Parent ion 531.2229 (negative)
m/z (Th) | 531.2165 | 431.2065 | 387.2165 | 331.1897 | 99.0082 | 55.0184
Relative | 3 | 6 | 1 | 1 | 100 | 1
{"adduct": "[M-H]-", "candidate_formulas": "C16H36F4N6O7S (-0.1 ppm), C28H36O10 (-1.3 ppm), C28H27F3N8 (-1.7 ppm), C22H32ClF3N8O2 (+2.4 ppm); 183 CHNOPSFCl formulas within 5 ppm", "formula": "C28H36O10", "precursor_ion": "C28H35O10-", "fragments": "431.2065 C24H31O7-; 99.0082 C4H3O3-", "class": "Prenol lipids / Terpene lactones", "smiles": "C=C1CCC2C(C)(COC(=O)CCC(=O)O)C(OC(=O)CCC(=O)O)CCC2(C)C1C=CC1=CCOC1=O", "name": "Dehydroandrographolide succinate", "instrument": "Orbitrap ID-X", "collision_energy": "20% (normalized)"}
